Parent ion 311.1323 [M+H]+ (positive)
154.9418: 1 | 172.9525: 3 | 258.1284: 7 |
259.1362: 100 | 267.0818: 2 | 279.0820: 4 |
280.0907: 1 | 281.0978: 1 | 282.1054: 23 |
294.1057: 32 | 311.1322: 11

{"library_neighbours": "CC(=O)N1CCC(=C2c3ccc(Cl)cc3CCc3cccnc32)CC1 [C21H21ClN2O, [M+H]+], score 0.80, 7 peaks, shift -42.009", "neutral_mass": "310.1237", "formula": "C19H19ClN2", "class": "Organoheterocyclic compounds > Benzocycloheptapyridines", "smiles": "Clc1ccc2c(c1)CCc1cccnc1C2=C1CCNCC1", "name": "Desloratadine", "instrument": "Orbitrap ID-X", "collision_energy": "30% (normalized)"}
